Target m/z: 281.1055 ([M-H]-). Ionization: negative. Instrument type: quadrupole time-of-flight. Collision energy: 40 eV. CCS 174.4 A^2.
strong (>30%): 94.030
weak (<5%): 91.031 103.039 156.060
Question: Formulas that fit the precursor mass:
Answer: C8H14N10S (+1.5 ppm), C15H14N4O2 (+3.9 ppm), C11H19FO7 (+4.6 ppm), C13H24Cl2O2 (-9.1 ppm); 28 CHNOPSFCl formulas within 10 ppm
Question: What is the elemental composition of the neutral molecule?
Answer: C15H14N4O2
Question: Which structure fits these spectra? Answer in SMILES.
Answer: Cn1c(CNC(=O)c2ccc(O)nc2)nc2ccccc21
